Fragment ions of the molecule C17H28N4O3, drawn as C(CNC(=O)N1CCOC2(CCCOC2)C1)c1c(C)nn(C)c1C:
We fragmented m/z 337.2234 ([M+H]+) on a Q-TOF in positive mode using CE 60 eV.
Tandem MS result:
70.030 : 0.03 | 77.040 : 0.04 | 79.055 : 0.05 | 80.050 : 0.07 |
81.058 : 0.08 | 82.066 : 0.07 | 94.066 : 0.05 | 96.082 : 0.05 |
97.065 : 0.05 | 109.076 : 0.05 | 111.092 : 0.03 | 121.077 : 0.04 |
122.084 : 0.10 | 123.091 : 0.04 | 137.108 : 1.00 | 180.114 : 0.13
CCS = 169.2
